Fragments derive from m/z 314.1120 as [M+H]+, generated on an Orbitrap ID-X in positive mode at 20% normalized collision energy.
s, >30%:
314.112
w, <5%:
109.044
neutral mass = 313.1049
candidate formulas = C10H24N3O2PS2 (-0.1 ppm), C17H16FN3S (-0.6 ppm), C9H20N3O7P (+2.7 ppm), C8H16F5N3O4 (-4.4 ppm); 25 CHNOPSFCl formulas within 5 ppm
formula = C17H16FN3S
diagnostic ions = 109.044 = fluorobenzyl
smiles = C1CCc2c(sc3ncnc(NCc4ccc(F)cc4)c23)C1
